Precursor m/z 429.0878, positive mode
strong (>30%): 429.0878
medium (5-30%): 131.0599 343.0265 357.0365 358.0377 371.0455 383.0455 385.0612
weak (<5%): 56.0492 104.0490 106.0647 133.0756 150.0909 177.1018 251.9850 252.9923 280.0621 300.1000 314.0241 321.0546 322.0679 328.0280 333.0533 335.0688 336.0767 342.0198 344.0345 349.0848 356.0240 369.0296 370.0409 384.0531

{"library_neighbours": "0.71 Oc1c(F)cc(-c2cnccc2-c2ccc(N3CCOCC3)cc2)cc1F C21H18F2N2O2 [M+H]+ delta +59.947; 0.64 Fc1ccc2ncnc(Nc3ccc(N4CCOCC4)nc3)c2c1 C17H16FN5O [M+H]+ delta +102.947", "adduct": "[M+H]+", "candidate_formulas": "C14H11F3N8O5 (+0.2 ppm), C21H18Cl2N4O2 (-0.4 ppm), C19H16F4N2O3S (-2.9 ppm); 155 CHNOPSFCl formulas within 5 ppm", "formula": "C21H18Cl2N4O2", "groups": "aniline nitrogen, benzene ring, pyridine, morpholine, imidazole, aryl chloride", "smiles": "Cn1c(=O)c(-c2nc3ccc(N4CCOCC4)cc3[nH]2)c(Cl)c2cc(Cl)ccc21", "name": "4,6-dichloro-1-methyl-3-[5-(4-morpholinyl)-1H-benzimidazol-2-yl]-2(1H)-quinolinone", "instrument": "Orbitrap ID-X", "collision_energy": "NCE 20/60 merged"}
